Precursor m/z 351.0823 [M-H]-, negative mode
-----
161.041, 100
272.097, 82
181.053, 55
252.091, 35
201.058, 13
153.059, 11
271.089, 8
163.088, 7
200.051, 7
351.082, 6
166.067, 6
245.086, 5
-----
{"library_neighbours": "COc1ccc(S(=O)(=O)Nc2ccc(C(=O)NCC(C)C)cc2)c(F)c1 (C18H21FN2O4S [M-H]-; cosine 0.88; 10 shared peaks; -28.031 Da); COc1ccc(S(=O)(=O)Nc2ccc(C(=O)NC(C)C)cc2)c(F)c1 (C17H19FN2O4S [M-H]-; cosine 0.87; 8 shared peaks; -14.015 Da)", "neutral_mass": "352.0893", "candidate_formulas": "C16H17FN2O4S (+0.8 ppm), C19H14ClFN4 (+1.3 ppm), C18H19Cl2FN2 (-3.9 ppm); 116 CHNOPSFCl formulas within 10 ppm", "formula": "C16H17FN2O4S", "groups": "amide; methoxy; aniline nitrogen; sulfonamide; benzene ring; aryl fluoride", "smiles": "c1cc(S(=O)(=O)Nc2ccc(C(=O)NCC)cc2)c(F)cc1OC", "name": "N-ethyl-4-(2-fluoro-4-methoxybenzenesulfonamido)benzamide", "instrument": "Bruker timsTOF Pro 2", "collision_energy": "40 eV", "ccs": "186.8"}
